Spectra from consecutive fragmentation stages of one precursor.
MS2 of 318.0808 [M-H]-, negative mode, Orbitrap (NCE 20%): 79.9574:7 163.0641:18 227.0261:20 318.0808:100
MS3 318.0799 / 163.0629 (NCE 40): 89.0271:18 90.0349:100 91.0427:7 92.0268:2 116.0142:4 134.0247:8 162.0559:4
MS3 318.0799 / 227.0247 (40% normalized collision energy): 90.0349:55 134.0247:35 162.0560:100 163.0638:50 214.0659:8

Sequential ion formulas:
C16H16NO4S-, minus C7H7O2S gives C9H9NO2-
C16H16NO4S-, minus C7H7 gives C9H9NO4S-
1. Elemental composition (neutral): C16H17NO4S
2. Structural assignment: CCOC(=O)c1cccc(NS(=O)(=O)Cc2ccccc2)c1
